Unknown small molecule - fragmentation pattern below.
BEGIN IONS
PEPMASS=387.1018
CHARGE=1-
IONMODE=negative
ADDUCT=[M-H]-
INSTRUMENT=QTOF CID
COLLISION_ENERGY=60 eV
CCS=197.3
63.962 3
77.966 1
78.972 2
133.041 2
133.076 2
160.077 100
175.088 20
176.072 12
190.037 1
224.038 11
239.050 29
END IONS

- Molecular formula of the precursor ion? C19H19N2O5S-
- Label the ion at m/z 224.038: C10H10NO3S-
- What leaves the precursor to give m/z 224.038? C9H9NO2
- What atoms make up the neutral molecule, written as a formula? C19H20N2O5S
- Compute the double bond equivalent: 11
- What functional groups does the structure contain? carboxylic acid; lactam; sulfonamide; benzene ring
- Can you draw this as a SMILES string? c1ccccc1CC(NS(=O)(=O)c1ccc(N2CCCC2=O)cc1)C(=O)O
- Known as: (2R)-2-[4-(2-oxopyrrolidin-1-yl)benzenesulfonamido]-3-phenylpropanoic acid
